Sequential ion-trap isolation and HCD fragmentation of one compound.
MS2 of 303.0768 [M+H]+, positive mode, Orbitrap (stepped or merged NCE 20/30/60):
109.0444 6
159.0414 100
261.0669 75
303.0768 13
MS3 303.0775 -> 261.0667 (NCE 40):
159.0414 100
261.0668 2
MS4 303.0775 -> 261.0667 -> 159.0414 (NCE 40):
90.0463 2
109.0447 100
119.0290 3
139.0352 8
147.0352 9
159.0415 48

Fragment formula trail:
C13H14F3N2OS+ -(C2H2O)-> C11H12F3N2S+ -(C3H6N2S)-> C8H6F3+
Which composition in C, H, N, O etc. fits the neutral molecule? C13H13F3N2OS
Inferred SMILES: CC(=O)N1CCN=C1SCc1cccc(C(F)(F)F)c1
